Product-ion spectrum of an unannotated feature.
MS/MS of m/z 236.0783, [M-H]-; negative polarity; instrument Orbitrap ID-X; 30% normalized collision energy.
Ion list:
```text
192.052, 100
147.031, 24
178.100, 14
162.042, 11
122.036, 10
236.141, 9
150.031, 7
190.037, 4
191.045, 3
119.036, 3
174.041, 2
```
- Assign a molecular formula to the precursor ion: C9H10N5O3-
- Suggest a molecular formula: C9H11N5O3
- Sum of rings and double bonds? 7
- Please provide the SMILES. CC(O)C(O)c1cnc2[nH]c(N)nc(=O)c2n1
- Any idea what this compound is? (1R,2S)-1-(4-hydroxy-2-imino-1H-pteridin-6-yl)propane-1,2-diol
